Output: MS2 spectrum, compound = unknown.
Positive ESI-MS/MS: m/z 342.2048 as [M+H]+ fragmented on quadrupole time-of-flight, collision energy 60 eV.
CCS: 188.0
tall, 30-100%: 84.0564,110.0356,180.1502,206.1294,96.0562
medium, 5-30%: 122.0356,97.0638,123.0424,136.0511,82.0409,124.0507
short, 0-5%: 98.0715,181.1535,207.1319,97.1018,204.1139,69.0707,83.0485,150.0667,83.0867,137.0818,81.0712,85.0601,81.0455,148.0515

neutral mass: 341.1964
fragments: 206.1294 C11H16N3O+; 180.1502 C10H18N3+; 110.0356 C4H4N3O+; 96.0562 C4H6N3+; 84.0564 C3H6N3+
formula: C17H23N7O
groups: nitrile, urea, pyrazole
smiles: C(CC#N)n1ccc(NC(=O)Nc2cc(CC3CCCCC3)n[nH]2)n1
